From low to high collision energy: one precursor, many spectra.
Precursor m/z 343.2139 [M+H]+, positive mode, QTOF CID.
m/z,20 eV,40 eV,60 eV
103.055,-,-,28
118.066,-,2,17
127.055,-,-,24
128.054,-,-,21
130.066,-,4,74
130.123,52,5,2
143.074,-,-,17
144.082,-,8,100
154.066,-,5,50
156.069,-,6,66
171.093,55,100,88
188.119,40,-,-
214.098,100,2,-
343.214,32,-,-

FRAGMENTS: 214.098 C12H12N3O+; 188.119 C11H14N3+; 171.093 C11H11N2+; 156.069 C10H8N2+; 154.066 C11H8N+; 130.123 C7H16NO+; 118.066 C8H8N+
FORMULA: C19H26N4O2
SMILES: Cc1ccn(-c2ccccc2CNC(=O)NCCC2CCCCO2)n1
NAME: 3-{[2-(3-methyl-1H-pyrazol-1-yl)phenyl]methyl}-1-[2-(oxan-2-yl)ethyl]urea
